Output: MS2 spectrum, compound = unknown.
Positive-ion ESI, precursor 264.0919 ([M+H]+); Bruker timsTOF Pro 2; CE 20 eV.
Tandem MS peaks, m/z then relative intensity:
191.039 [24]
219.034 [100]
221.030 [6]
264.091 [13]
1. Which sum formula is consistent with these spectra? C11H13N5OS
2. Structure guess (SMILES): CN(C)C(=O)CSc1n[nH]c(-c2ccccn2)n1
